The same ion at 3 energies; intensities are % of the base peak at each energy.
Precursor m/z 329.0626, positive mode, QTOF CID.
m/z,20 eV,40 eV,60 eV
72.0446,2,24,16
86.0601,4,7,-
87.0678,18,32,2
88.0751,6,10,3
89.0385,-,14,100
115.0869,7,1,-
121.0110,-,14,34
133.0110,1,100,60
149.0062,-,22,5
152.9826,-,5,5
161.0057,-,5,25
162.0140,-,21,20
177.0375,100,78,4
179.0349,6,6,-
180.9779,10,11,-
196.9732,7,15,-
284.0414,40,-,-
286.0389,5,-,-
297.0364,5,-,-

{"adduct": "[M+H]+", "fragments": "284.0414 C12H14NO3S2+, 196.9732 C8H5O2S2+, 180.9779 C8H5OS2+, 133.0110 C8H5S+, 87.0678 C4H9NO+, 72.0446 C3H6NO+", "formula": "C13H16N2O4S2", "smiles": "c1cccc2sc(S(=O)(=O)N(C)C(COC)C(N)=O)cc12"}
